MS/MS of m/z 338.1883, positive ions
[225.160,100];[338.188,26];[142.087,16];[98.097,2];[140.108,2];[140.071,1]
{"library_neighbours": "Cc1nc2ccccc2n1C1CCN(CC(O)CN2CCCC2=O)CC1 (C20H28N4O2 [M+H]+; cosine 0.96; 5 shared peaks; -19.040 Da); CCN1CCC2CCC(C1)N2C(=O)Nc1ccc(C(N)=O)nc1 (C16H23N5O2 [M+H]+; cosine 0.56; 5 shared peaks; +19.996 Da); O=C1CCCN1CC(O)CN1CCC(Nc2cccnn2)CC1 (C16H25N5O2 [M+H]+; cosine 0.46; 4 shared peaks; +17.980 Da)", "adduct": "[M+H]+", "candidate_formulas": "C15H29FNO4P (-2.4 ppm), C17H24FN3O3 (+2.5 ppm), C15H26F3N3S (+3.2 ppm); 31 CHNOPSFCl formulas within 10 ppm", "formula": "C17H24FN3O3", "fragments": "225.160 C12H21N2O2+; 142.087 C7H12NO2+", "smiles": "O=C1CCCN1CC(O)CN1CCC(Oc2ncccc2F)CC1", "instrument": "Bruker timsTOF Pro 2", "collision_energy": "20 eV", "ccs": "180.8"}
